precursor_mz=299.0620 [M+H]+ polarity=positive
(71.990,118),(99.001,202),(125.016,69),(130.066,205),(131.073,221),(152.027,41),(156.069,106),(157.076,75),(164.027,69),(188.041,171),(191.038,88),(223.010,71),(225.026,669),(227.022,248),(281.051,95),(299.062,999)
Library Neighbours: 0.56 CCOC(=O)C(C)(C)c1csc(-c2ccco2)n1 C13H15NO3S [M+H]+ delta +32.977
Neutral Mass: 298.0543
Formula: C13H15ClN2O2S
Precursor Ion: C13H16ClN2O2S+
Neutral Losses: H2O (water) to 281.051
Groups: alcohol; thioether; benzene ring; imidazole; aryl chloride
Smiles: Cc1c(Cl)cccc1-n1ccnc1SCC(O)CO
Instrument: Bruker timsTOF Pro 2
Collision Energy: stepped 20/40/60 eV
Ccs: 164.4
